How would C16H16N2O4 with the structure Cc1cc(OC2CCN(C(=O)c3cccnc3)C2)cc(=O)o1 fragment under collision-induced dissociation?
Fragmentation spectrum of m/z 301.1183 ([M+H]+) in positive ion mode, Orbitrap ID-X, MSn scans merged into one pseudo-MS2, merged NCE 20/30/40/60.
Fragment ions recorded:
43.0179 <4%>
50.0151 <5%>
51.0229 <50%>
68.9970 <4%>
78.0338 <63%>
79.0415 <2%>
80.0494 <2%>
96.0445 <13%>
99.0441 <2%>
106.0287 <100%>
108.0444 <6%>
127.0389 <21%>
175.0866 <52%>
301.1183 <34%>
